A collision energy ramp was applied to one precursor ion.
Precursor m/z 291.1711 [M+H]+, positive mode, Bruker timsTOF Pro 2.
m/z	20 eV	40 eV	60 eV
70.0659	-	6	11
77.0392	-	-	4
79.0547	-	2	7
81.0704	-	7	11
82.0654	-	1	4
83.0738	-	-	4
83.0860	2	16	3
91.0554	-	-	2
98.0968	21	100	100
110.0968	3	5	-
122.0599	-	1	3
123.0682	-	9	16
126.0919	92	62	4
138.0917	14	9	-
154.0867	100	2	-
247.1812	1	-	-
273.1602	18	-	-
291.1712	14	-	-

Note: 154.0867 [C8H12NO2+] is the top peak at low CE, replaced by 98.0968 [C6H12N+] once the energy is high.
1. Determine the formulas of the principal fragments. 273.1602 C16H21N2O2+; 154.0867 C8H12NO2+; 138.0917 C8H12NO+; 126.0919 C7H12NO+; 123.0682 C7H9NO+; 98.0968 C6H12N+; 83.0860 C6H11+; 81.0704 C6H9+
2. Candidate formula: C16H22N2O3
3. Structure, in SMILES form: COc1ccc(C)cc1NC(=O)C1(C)CCCCNC1=O
4. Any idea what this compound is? N-(2-methoxy-5-methylphenyl)-3-methyl-2-oxoazepane-3-carboxamide
